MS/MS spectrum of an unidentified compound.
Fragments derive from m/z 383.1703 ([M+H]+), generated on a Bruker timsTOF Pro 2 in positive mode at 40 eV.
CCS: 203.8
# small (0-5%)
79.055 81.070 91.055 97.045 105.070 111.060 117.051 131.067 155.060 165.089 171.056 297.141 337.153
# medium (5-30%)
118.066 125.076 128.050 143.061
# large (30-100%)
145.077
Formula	C18H21F3N4O2
Groups	amide, alcohol, benzene ring, trifluoromethyl
Smiles	O=C(CC1CCC(C(F)(F)F)CC1)Nc1ccc(-n2cc(CO)nn2)cc1
Name	N-{4-[4-(hydroxymethyl)-1H-1,2,3-triazol-1-yl]phenyl}-2-[4-(trifluoromethyl)cyclohexyl]acetamide
